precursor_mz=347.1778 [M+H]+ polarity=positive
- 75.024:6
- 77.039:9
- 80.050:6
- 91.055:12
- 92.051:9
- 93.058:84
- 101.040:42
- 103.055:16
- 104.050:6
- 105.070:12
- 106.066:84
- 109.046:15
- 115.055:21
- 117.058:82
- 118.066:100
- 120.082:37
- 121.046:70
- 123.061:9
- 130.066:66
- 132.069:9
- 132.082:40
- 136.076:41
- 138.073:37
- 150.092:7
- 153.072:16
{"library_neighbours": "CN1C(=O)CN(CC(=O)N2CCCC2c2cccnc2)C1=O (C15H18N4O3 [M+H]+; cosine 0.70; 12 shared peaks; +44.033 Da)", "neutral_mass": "346.1693", "formula": "C19H23FN2O3", "precursor_ion": "C19H24FN2O3+", "smiles": "COC(C)(C(=O)NCC(CO)Cc1ccncc1)c1ccccc1F", "instrument": "Bruker timsTOF Pro 2", "collision_energy": "60 eV"}
